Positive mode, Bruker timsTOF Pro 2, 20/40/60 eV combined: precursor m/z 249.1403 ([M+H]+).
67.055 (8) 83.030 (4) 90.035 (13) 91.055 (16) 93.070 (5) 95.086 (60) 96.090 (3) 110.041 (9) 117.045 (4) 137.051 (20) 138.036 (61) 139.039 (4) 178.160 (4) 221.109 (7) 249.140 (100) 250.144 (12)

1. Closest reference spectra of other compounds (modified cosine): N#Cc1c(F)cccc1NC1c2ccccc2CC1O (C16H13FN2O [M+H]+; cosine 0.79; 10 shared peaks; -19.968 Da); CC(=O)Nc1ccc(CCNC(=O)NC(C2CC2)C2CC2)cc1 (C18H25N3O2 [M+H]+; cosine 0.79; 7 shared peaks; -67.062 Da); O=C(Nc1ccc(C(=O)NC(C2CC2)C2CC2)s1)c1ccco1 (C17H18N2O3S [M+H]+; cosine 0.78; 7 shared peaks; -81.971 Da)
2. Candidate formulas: C14H17FN2O (+2.1 ppm), C12H22FO2P (-4.5 ppm), C13H22ClFO (-5.2 ppm), C9H20N4O2S (+9.4 ppm); 10 CHNOPSFCl formulas within 10 ppm
3. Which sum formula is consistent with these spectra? C14H17FN2O
4. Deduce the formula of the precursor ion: C14H18FN2O+
5. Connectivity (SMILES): N#Cc1c(F)cccc1NC1(CCO)CCCC1
